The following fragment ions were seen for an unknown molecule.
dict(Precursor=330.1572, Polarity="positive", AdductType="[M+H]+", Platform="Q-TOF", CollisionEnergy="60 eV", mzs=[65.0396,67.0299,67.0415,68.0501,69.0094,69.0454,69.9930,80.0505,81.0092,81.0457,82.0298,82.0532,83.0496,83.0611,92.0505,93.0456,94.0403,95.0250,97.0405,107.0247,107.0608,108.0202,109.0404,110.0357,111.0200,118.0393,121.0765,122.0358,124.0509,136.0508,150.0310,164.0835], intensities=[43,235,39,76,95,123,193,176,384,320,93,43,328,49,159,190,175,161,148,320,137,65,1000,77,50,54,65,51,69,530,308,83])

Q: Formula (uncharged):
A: C16H19N5O3
Q: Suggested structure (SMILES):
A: C1(c2nc(-c3c(CC)noc3C)no2)OCCC1Cn1ccnc1
Q: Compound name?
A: 3-(3-ethyl-5-methyl-1,2-oxazol-4-yl)-5-[(2S,3S)-3-[(1H-imidazol-1-yl)methyl]oxolan-2-yl]-1,2,4-oxadiazole
